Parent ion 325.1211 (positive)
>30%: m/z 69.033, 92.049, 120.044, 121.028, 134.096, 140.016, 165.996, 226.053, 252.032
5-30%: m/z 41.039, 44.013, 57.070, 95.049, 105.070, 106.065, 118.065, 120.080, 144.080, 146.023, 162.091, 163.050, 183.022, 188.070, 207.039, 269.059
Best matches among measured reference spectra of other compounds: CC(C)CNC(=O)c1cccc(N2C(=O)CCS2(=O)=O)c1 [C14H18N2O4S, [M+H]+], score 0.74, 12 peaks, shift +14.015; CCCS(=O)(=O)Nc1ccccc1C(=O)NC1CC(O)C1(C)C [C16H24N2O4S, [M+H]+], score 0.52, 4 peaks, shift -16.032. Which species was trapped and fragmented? [M+H]+. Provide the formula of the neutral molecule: C15H20N2O4S. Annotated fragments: 252.032 C11H10NO4S+, 226.053 C10H12NO3S+, 165.996 C7H4NO2S+, 140.016 C6H6NOS+, 134.096 C9H12N+, 120.044 C7H6NO+, 92.049 C6H6N+, 69.033 C4H5O+. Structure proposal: CC1CS(=O)(=O)N(c2ccc(C(=O)NC(C)(C)C)cc2)C1=O. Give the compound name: N-(tert-butyl)-4-(4-methyl-1,1-dioxido-3-oxo-2-isothiazolidinyl)benzamide. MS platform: Orbitrap ID-X. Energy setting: NCE 60%.
